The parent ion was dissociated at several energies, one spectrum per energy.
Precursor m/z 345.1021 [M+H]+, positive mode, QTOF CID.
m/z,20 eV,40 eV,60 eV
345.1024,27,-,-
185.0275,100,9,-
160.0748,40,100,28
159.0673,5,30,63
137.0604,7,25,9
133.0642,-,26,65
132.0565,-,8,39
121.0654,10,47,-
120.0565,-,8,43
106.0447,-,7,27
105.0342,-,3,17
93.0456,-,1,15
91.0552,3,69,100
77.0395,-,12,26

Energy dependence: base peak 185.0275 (C8H9O3S+) at low CE -> 91.0552 (C7H7+) at high CE.
Fragments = 185.0275 C8H9O3S+; 159.0673 C8H7N4+; 121.0654 C8H9O+; 105.0342 C7H5O+; 93.0456 C5H5N2+; 91.0552 C7H7+; 77.0395 C6H5+
Formula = C16H16N4O3S
Smiles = COc1ccc(S(=O)(=O)Nc2cccnc2-n2cccn2)cc1C
